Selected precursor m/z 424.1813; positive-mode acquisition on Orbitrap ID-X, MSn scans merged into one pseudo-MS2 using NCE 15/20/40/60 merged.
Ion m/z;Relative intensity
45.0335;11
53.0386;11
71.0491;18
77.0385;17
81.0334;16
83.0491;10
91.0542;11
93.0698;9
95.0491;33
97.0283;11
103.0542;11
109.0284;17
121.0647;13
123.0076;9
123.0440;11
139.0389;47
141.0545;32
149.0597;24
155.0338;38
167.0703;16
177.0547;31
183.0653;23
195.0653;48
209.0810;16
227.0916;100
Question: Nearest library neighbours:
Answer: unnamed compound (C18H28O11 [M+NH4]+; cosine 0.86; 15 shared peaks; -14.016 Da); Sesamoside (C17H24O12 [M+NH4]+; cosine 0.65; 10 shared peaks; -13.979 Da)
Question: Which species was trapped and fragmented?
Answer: [M+NH4]+
Question: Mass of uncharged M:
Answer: 406.1475
Question: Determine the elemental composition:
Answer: C17H26O11
Question: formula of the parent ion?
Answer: C17H30NO11+
Question: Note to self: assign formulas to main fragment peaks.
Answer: 227.0916 C11H15O5+; 195.0653 C10H11O4+; 139.0389 C7H7O3+
Question: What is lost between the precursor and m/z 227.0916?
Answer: C6H15NO6
Question: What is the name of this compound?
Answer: Morroniside
Question: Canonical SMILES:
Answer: COC(=O)C1=COC(OC2OC(CO)C(O)C(O)C2O)C2C(C)OC(O)CC12
Question: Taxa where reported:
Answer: Lonicera tatarica, Lonicera japonica and others
